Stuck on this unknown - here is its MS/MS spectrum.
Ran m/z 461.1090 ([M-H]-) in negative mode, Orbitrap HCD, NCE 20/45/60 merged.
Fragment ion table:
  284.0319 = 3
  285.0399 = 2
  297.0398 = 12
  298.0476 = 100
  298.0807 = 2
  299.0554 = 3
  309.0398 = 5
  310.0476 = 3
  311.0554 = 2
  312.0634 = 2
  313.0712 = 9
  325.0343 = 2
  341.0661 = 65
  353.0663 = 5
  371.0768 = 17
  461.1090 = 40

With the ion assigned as [M-H]-, the free molecule has mass 461.1090 + 1.0073 = 462.1163.
Of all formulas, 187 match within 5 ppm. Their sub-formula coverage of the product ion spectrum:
C18H18F4N4O6 +0.1 ppm, 91%
C18H33Cl2O5PS -0.1 ppm, 99%
C22H22O11 +0.1 ppm, 99%
C14H23F5O11 +0.5 ppm, 99%
Result: C22H22O11 (+0.1 ppm, RDBE 12). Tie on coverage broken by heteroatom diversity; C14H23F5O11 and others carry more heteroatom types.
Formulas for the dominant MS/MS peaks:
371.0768 C19H15O8-, loss of C3H6O3
353.0663 C19H13O7-, loss of C3H8O4
341.0661 C18H13O7-, loss of C4H8O4
313.0712 C17H13O6-, loss of C5H8O5
309.0398 C17H9O6-, loss of C5H12O5
298.0476 C16H10O6-, loss of C6H11O5
297.0398 C16H9O6-, loss of C6H12O5
Taken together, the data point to Isoscoparin (C22H22O11; COc1cc(-c2cc(=O)c3c(O)c(C4OC(CO)C(O)C(O)C4O)c(O)cc3o2)ccc1O).
NP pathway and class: Shikimates and Phenylpropanoids / Flavonoids
